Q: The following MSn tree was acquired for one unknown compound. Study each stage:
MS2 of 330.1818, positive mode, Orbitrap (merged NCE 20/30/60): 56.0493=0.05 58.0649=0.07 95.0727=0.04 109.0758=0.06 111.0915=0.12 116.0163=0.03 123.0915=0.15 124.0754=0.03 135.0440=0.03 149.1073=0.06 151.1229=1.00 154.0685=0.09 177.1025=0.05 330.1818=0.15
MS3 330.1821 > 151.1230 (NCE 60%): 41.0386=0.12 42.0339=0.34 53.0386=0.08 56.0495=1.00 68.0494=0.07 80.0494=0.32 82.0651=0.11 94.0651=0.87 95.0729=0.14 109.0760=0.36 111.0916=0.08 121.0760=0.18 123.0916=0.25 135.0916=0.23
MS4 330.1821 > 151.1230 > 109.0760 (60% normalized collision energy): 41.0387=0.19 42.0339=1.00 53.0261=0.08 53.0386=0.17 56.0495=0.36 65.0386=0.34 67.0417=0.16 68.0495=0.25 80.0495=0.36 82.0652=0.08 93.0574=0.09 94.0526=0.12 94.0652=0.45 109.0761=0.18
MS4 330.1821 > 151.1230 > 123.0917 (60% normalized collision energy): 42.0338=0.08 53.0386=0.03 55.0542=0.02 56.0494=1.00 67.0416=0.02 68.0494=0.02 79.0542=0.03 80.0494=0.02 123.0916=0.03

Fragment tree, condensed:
C18H24N3O3+ -(C9H9NO3)-> C9H15N2+ -(C3H6)-> C6H9N2+
C18H24N3O3+ -(C9H9NO3)-> C9H15N2+ -(C2H4)-> C7H11N2+
adduct: [M+H]+
formula: C18H23N3O3
smiles: CCC(NC(=O)Cc1cccc(C(=O)O)c1)c1c(C)nn(C)c1C
